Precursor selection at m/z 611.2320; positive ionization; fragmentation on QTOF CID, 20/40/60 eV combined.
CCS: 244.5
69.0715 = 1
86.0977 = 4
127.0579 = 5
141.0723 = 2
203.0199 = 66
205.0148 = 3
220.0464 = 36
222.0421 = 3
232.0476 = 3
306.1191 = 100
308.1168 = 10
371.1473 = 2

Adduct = [2M+H]+
Formula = C13H23NO3S2
Smiles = CC(C)C(CO)NS(=O)(=O)c1ccc(C(C)(C)C)s1
